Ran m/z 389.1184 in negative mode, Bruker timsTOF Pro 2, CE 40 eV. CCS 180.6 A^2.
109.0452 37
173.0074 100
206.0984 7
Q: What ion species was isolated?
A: [M+HCOO]-
Q: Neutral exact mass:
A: 344.1206
Q: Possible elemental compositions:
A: C15H21FN2O4S (-1.2 ppm), C12H19F3N2O6 (+2.0 ppm), C13H27Cl2N2O2P (+4.3 ppm); 82 CHNOPSFCl formulas within 10 ppm
Q: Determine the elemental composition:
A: C15H21FN2O4S
Q: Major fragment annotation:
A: 173.0074 C7H6FO2S-; 109.0452 C7H6F-
Q: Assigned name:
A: 2-[1-(3-fluoro-2-methylbenzenesulfonyl)-3-hydroxypiperidin-3-yl]-N-methylacetamide
Q: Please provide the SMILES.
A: CNC(=O)CC1(O)CCCN(S(=O)(=O)c2cccc(F)c2C)C1
